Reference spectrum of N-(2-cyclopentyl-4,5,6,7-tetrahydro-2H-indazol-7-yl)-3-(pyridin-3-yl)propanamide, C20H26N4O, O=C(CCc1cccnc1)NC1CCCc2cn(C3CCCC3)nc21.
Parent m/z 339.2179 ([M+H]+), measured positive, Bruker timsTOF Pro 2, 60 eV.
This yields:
mz = [81.046, 81.056, 94.066, 104.051, 105.058, 106.052, 121.078, 126.010, 129.043, 130.066, 134.035, 135.044, 183.102]
intensity = [5.1, 4.6, 27.1, 6.2, 5.4, 6.1, 100.0, 4.0, 4.7, 5.4, 4.7, 7.5, 4.5]
assignment = ["C4H5N2+", "C5H7N+", "C6H8N+", "C7H6N+", "C7H7N+", "C6H6N2+", "C7H9N2+", "", "", "C9H8N+", "", "", ""]
CCS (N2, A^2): 179.0
